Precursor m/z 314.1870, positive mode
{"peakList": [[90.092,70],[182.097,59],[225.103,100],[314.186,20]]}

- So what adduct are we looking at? [M+H]+
- Formulas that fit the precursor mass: C11H23N9S (0.0 ppm), C9H25FN7O2P (+1.9 ppm), C18H23N3O2 (+2.2 ppm), C8H21F2N9O2 (+3.5 ppm), C11H28N3O5P (+9.8 ppm); 25 CHNOPSFCl formulas within 10 ppm
- Suggest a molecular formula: C18H23N3O2
- Which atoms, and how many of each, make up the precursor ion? C18H24N3O2+
- MS2 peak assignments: 225.103 C14H13N2O+; 182.097 C13H12N+; 90.092 C4H12NO+
- Propose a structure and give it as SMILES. CCC(CO)NC(=O)NC(C)c1ccc(-c2cccnc2)cc1
- Instrument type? Bruker timsTOF Pro 2
- CE: 20 eV
- Collision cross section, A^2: 178.3
